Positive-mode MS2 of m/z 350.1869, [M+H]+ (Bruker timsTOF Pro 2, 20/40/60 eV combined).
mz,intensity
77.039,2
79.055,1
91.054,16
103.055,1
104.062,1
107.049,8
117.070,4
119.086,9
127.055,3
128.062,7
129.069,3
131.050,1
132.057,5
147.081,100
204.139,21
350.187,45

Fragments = 204.139 C13H18NO+; 147.081 C10H11O+; 129.069 C10H9+; 128.062 C10H8+; 119.086 C9H11+; 117.070 C9H9+; 107.049 C7H7O+; 91.054 C7H7+
Diagnostic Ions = 107.049 = hydroxybenzyl; 91.054 = benzyl/tropylium
Formula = C21H23N3O2
Smiles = CCN(CCc1ccc2c(c1)CCO2)Cc1nc2ccccc2c(=O)[nH]1
